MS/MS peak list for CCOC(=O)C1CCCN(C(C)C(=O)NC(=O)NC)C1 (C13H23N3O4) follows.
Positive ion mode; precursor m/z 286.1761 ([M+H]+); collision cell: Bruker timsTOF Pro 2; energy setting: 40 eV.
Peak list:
large, > 30 %: 156.1023, 184.1334
medium, 5–30 %: 110.0968, 138.0914, 181.0975
small, ≤ 5 %: 99.0440, 153.1033
Collision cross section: 168.2
